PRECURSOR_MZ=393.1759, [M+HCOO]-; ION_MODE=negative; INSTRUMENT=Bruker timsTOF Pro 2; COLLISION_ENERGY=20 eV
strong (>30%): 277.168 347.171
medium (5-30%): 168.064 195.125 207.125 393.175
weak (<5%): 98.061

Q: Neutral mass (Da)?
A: 348.1773
Q: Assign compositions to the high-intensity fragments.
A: 347.171 C15H22F3N4O2-, 195.125 C9H15N4O-, 168.064 C6H9F3NO-
Q: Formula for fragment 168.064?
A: C6H9F3NO-
Q: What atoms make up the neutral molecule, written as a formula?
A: C15H23F3N4O2
Q: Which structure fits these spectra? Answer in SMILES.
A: Cc1nccn1CC(C)CNC(=O)N1CCC(O)(C(F)(F)F)CC1
